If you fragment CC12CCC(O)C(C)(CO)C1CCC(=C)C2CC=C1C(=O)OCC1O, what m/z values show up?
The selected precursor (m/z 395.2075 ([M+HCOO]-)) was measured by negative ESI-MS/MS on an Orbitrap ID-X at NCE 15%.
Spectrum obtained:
44.998 (100), 331.190 (75), 287.201 (28), 349.201 (14), 395.206 (13), 226.010 (4)
